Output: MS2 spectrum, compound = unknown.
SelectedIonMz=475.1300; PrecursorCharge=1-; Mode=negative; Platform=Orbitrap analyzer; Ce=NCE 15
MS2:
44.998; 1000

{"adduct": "[M+HCOO]-", "neutral_mass": "430.1320", "precursor_ion": "C21H21ClFN6O4-", "formula": "C20H20ClFN6O2", "rdbe": "13", "groups": "amide; methoxy; tertiary amine; benzene ring; piperazine; aryl fluoride; aryl chloride", "smiles": "COc1ccc(Cl)cc1C(=O)N1CCN(Cc2nnnn2-c2cccc(F)c2)CC1"}
